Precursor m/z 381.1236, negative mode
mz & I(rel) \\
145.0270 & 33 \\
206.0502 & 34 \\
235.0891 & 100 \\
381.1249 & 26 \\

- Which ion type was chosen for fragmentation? [M-H]-
- What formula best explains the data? C19H18F4N2O2
- Unsaturation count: 10
- SMILES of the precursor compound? CCN(CC(=O)NCc1ccc(F)cc1)C(=O)c1ccccc1C(F)(F)F
- Compound: 2-{N-ethyl-1-[2-(trifluoromethyl)phenyl]formamido}-N-[(4-fluorophenyl)methyl]acetamide
- Instrument: Bruker timsTOF Pro 2
- CE: 20 eV
- Collision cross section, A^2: 184.1
